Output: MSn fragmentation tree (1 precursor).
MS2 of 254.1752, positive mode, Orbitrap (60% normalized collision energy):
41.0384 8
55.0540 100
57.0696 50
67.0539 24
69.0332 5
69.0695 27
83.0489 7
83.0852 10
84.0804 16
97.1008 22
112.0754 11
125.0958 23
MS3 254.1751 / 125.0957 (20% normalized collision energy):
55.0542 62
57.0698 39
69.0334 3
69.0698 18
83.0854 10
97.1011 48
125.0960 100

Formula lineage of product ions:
C14H24NO3+, minus C6H11NO2 gives C8H13O+
1. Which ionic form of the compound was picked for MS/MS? [M+H]+
2. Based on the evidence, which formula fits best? C14H23NO3
3. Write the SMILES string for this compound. CC1(C)C(C(=O)N2CCC(C(=O)O)CC2)C1(C)C
